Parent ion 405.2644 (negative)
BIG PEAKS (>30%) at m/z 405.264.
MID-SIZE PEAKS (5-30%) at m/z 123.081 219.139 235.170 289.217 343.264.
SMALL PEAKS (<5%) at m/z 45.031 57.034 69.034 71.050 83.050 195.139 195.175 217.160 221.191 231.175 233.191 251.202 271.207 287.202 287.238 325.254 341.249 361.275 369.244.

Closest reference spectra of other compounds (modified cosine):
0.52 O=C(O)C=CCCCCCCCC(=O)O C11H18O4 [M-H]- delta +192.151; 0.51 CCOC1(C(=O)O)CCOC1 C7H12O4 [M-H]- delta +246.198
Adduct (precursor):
[M-H]-
Q: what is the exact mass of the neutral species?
406.2719
State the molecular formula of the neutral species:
C24H38O5
Connectivity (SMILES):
CC(CCC(=O)O)C1CCC2C3C(=O)CC4CC(O)CCC4(C)C3CC(O)C12C
Name:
3alpha,12alpha-Dihydroxy-7-ketocholanic acid
Instrument:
Orbitrap ID-X
CE:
merged NCE 20/60/75
